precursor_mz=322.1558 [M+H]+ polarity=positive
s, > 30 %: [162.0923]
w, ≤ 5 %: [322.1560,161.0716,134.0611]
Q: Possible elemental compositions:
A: C19H19N3O2 (+2.5 ppm), C11H23N5O4S (+4.5 ppm), C14H20ClN7 (+5.1 ppm), C16H23N3O2S (-8.0 ppm); 33 CHNOPSFCl formulas within 10 ppm
Q: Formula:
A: C19H19N3O2
Q: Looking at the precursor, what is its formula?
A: C19H20N3O2+
Q: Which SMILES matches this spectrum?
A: n1ccc(C2OCCCC2NC(=O)c2cc3ccccn3c2)cc1
Q: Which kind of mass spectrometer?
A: Bruker timsTOF Pro 2
Q: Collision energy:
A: 20 eV
Q: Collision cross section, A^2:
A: 181.1
